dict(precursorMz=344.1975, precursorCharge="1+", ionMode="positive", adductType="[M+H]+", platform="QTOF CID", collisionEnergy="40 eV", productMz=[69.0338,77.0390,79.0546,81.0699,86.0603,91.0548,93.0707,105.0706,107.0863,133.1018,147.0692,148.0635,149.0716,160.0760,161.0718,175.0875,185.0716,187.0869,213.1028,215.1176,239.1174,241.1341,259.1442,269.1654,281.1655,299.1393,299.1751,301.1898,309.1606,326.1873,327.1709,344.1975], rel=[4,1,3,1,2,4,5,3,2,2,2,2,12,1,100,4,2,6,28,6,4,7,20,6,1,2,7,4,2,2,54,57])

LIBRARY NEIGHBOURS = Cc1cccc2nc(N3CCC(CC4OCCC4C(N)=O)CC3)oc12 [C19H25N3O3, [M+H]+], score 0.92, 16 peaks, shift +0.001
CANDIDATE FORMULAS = C13H31Cl2N5O (-1.0 ppm), C16H26FN3O4 (-1.5 ppm), C19H25N3O3 (+1.8 ppm); 40 CHNOPSFCl formulas within 10 ppm
FORMULA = C19H25N3O3
FRAGMENTS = 327.1709 C19H23N2O3+; 299.1751 C18H23N2O2+; 259.1442 C15H19N2O2+; 241.1341 C15H17N2O+; 215.1176 C13H15N2O+; 213.1028 C13H13N2O+; 161.0718 C9H9N2O+; 149.0716 C8H9N2O+
RDBE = 9
SMILES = Cc1ccc2oc(N3CCC(CC4OCCC4C(N)=O)CC3)nc2c1
NAME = (2R,3R)-2-{[1-(5-methyl-1,3-benzoxazol-2-yl)piperidin-4-yl]methyl}oxolane-3-carboxamide
